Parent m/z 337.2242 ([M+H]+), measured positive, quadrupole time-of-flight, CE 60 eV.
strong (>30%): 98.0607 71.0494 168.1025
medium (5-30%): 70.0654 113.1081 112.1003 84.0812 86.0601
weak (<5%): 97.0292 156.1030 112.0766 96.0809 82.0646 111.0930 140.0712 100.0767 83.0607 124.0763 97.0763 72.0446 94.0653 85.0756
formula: C17H28N4O3
smiles: CC(C)(C)c1nc(CN2CCCN(C(=O)C3CCCO3)CC2)no1
